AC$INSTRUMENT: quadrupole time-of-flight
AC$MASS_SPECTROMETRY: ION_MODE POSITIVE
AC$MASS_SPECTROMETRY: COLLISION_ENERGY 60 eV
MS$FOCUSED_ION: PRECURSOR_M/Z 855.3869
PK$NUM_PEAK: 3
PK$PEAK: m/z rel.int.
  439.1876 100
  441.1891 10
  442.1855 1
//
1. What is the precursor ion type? [2M+Na]+
2. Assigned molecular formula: C20H28N6O2S
